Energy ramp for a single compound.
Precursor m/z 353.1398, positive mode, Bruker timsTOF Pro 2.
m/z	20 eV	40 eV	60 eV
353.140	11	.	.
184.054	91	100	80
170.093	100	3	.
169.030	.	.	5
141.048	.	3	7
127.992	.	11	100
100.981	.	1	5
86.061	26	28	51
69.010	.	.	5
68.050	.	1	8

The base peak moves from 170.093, C7H12N3O2+, at the lowest energy to 127.992, C3H2N3OS+, at the highest.
1. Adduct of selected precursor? [M+H]+
2. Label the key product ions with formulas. 184.054 C7H10N3OS+; 170.093 C7H12N3O2+; 127.992 C3H2N3OS+; 86.061 C4H8NO+
3. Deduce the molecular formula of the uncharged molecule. C14H20N6O3S
4. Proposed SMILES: CC(C)(C)c1nnc(NC(=O)N2CC(O)CC2c2nc(C)no2)s1
